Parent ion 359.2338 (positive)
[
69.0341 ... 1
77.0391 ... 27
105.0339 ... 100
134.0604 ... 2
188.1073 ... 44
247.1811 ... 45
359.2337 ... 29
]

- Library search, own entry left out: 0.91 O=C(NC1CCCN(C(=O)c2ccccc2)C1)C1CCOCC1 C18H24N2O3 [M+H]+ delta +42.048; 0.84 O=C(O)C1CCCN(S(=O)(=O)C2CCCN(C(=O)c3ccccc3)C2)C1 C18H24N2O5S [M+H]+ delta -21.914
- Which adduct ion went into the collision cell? [M+H]+
- Monoisotopic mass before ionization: 358.2256
- Which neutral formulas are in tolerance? C21H30N2O3 (+2.5 ppm), C19H27FN6 (-4.5 ppm), C18H34N2O3S (-7.0 ppm), C18H31F5O (-8.3 ppm), C26H30O (-8.8 ppm); 29 CHNOPSFCl formulas within 10 ppm
- Formula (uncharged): C21H30N2O3
- Identify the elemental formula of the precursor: C21H31N2O3+
- Assigned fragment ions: 247.1811 C15H23N2O+, 188.1073 C12H14NO+, 105.0339 C7H5O+
- Write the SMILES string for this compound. CCCN(C(=O)C1CCOC1C)C1CCN(C(=O)c2ccccc2)CC1
- Which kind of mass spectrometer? Bruker timsTOF Pro 2
- CE: stepped 20/40/60 eV
- Collision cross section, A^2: 190.9
